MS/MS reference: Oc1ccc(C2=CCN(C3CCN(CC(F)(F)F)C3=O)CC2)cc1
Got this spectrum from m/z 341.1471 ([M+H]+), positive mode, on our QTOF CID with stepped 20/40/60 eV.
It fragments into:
- s over 30%: 195.075 [C7H10F3N2O+]
- m 5 to 30%: 92.031 [C3H4F2N+], 112.037 [C3H5F3N+], 126.053 [C4H7F3N+], 167.080 [C6H10F3N2+]
- w up to 5%: 159.081, 166.048 [C6H7F3NO+]
Collision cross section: 180.3
